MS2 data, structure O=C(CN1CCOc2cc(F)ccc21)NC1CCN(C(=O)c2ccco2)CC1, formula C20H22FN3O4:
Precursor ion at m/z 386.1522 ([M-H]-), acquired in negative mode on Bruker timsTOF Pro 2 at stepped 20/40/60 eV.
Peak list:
BIG PEAKS: 386.152,136.021
MID-SIZE PEAKS: 192.047,166.067,138.036,125.029
SMALL PEAKS: 164.053,152.052,151.043,150.036,116.014,111.025
